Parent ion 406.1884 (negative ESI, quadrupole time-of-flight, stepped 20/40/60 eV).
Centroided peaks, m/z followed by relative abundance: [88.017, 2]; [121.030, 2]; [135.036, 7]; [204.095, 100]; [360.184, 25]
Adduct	[M+HCOO]-
Formula	C18H24FN5O2
Precursor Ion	C19H25FN5O4-
Groups	secondary amine; aniline nitrogen; nitrile; urea; benzene ring; piperazine; aryl fluoride
Smiles	N#Cc1c(F)cccc1N1CCN(C(=O)NCC2CNCCCO2)CC1
Name	4-(2-cyano-3-fluorophenyl)-N-[(1,4-oxazepan-2-yl)methyl]piperazine-1-carboxamide
